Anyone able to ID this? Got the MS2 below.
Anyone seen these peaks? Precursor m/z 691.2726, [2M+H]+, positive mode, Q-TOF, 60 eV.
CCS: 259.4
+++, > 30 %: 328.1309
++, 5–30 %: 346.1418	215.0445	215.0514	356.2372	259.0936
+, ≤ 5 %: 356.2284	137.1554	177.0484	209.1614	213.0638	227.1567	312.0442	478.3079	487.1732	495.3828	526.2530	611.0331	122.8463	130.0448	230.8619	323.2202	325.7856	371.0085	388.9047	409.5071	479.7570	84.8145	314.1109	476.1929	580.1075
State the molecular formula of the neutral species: C17H19N3O5. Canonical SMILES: COCC1CN(C(=O)c2cc(C(=O)O)nn2-c2ccccc2)CCO1.
